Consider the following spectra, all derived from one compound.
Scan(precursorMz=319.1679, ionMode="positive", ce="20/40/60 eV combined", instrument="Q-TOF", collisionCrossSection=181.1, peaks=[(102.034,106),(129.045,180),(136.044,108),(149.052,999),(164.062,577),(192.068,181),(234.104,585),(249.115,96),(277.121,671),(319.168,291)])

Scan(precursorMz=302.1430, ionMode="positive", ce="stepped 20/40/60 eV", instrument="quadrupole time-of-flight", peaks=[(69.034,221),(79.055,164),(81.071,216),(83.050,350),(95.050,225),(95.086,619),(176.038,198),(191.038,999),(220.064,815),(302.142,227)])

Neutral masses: 301.1341 from 319.1679 as [M+NH4]+, 301.1357 from 302.1430 as [M+H]+.
1. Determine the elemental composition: C14H23NO4S
2. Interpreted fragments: from the [M+H]+ precursor, 220.064 C8H14NO4S+, 191.038 C7H11O4S+, 95.086 C7H11+, 95.050 C6H7O+, 83.050 C5H7O+
3. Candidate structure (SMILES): CC1=C(C)CN(S(=O)(=O)CC2CC3COCC3O2)CC1
